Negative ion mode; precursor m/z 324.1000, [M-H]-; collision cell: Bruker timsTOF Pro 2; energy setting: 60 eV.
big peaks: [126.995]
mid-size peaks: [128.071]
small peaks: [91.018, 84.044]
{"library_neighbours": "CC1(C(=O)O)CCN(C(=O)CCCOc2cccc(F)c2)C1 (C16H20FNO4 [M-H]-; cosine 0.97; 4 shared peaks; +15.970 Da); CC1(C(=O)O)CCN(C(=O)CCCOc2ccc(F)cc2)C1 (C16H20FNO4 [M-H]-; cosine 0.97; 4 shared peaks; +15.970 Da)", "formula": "C16H20ClNO4", "smiles": "CC1(C(=O)O)CCN(C(=O)CCCOc2ccccc2Cl)C1", "name": "1-[4-(2-chlorophenoxy)butanoyl]-3-methylpyrrolidine-3-carboxylic acid"}
